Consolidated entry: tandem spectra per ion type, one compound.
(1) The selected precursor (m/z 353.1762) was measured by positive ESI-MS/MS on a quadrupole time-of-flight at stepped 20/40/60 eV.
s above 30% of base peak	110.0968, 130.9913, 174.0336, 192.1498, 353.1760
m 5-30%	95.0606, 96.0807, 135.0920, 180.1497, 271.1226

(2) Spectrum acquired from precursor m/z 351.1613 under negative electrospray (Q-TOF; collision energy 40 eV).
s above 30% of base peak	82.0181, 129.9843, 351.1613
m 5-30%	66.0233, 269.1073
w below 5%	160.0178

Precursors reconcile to 352.1689 from 353.1762 as [M+H]+, 352.1686 from 351.1613 as [M-H]-.
{"formula": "C15H24N6O2S", "fragments": "from the [M-H]- precursor, 269.1073 C11H17N4O2S-, 160.0178 C4H6N3O2S-, 66.0233 C3H2N2-", "smiles": "n1(C)nccc1C1C(CN(C)S(=O)(=O)c2c[nH]cn2)CCCN1C"}
